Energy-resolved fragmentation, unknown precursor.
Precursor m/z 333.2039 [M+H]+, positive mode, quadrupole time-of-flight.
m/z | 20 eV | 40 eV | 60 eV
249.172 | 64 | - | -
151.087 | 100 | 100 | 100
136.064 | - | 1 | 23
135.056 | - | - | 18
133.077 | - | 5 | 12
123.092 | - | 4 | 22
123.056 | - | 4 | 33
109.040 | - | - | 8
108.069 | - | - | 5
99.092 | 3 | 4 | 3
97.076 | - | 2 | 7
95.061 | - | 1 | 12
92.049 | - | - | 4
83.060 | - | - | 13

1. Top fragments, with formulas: 249.172 C13H21N4O+; 151.087 C8H11N2O+; 135.056 C7H7N2O+; 133.077 C8H9N2+; 123.092 C7H11N2+; 123.056 C6H7N2O+; 95.061 C5H7N2+; 83.060 C4H7N2+
2. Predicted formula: C16H24N6O2
3. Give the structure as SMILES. Cc1noc(C2CN(C(=O)c3c(C)n[nH]c3C(C)C)CCN2C)n1
